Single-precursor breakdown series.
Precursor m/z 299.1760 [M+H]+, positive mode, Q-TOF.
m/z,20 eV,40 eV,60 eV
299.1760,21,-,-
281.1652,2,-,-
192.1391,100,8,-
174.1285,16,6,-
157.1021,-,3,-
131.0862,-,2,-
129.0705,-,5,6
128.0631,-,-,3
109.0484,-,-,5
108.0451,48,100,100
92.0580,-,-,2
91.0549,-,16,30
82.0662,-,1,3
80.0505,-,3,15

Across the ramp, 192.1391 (C12H18NO+) is the base peak at the low end and 108.0451 (C6H6NO+) at the high end.
1. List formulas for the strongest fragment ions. 192.1391 C12H18NO+; 174.1285 C12H16N+; 108.0451 C6H6NO+; 91.0549 C7H7+; 80.0505 C5H6N+
2. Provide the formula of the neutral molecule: C18H22N2O2
3. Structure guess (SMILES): Cc1[nH]ccc1C(=O)N1CCCC1(CO)Cc1ccccc1
4. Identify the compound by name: [2-benzyl-1-(2-methyl-1H-pyrrole-3-carbonyl)pyrrolidin-2-yl]methanol
